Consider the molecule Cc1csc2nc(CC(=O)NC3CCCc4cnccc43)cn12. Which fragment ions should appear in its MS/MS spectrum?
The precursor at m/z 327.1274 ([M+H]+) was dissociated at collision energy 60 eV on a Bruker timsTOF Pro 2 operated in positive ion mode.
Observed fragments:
strong (>30%): 151.033 132.081 117.058
medium (5-30%): 148.100 147.092 130.066 125.018 93.057
weak (<5%): 179.028 124.022 90.047
CCS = 183.0
